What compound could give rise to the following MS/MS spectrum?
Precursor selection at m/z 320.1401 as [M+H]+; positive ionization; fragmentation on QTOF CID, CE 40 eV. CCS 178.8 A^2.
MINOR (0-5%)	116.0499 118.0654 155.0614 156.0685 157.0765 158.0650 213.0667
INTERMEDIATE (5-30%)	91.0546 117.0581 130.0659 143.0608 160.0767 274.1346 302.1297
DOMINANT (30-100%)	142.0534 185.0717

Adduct [M+H]+ -> M = 320.1401 - 1.0073 = 319.1328 Da
Got 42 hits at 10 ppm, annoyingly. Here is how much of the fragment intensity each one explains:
C16H18FN3O3 -1.2 ppm, 88%
C10H19FN7O2P +2.0 ppm, 91%
C19H17N3O2 +2.3 ppm, 99%
The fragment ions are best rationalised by C19H17N3O2 (delta +2.3 ppm, RDBE 13).
Assign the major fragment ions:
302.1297 C19H16N3O+, loss of water (H2O)
274.1346 C18H16N3+, loss of CH2O2
185.0717 C11H9N2O+, loss of C8H9NO
143.0608 C9H7N2+, loss of C10H11NO2
142.0534 C9H6N2+, loss of C10H12NO2
Substructure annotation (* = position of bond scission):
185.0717 *c1nn(-c2cccc(C)c2)ccc1=O
Our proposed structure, Cc1cccc(-n2ccc(=O)c(C(=O)Nc3ccccc3C)n2)c1, matches the formula C19H17N3O2.
Isomeric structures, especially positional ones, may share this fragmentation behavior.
